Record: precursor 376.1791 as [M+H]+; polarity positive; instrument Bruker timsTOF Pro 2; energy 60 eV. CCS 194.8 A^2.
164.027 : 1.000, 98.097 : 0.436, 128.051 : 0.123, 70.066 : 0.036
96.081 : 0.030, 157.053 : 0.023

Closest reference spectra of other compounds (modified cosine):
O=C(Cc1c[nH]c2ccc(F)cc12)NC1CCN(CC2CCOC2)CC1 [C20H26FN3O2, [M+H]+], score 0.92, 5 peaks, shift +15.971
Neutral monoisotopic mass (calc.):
375.1714
Elemental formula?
C20H26ClN3O2
Structure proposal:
O=C(Cc1c[nH]c2cc(Cl)ccc12)NC1CCN(CC2CCOC2)CC1
